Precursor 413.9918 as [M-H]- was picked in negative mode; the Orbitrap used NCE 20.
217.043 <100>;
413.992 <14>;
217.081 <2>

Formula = C18H14BrN3O2S
Smiles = O=C(Cc1csc(NC(=O)c2ccccc2)n1)Nc1cccc(Br)c1
